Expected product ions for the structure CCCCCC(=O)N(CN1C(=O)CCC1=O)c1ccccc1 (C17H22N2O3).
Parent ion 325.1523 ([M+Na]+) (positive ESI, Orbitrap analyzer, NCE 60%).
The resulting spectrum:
S, over 30%: [106.065]
M, 5 to 30%: [190.109 122.021]
